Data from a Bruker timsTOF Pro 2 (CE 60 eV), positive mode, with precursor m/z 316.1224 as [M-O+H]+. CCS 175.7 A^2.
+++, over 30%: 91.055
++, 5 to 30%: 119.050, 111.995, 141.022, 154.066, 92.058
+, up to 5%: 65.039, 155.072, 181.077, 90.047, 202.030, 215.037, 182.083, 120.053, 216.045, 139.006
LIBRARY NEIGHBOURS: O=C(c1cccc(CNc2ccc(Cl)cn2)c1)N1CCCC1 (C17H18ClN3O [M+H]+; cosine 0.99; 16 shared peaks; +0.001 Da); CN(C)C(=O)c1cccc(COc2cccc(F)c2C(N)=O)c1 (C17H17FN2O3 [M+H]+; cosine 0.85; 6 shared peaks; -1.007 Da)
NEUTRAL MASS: 331.1103
FORMULA: C15H17N5O2S
FRAGMENTS: 111.995 C3H2N3S+, 91.055 C7H7+
RDBE: 10
GROUPS: sulfone; benzene ring; imidazole
SMILES: CCc1nc(CS(=O)(=O)c2nccn2-c2cccc(C)c2)n[nH]1
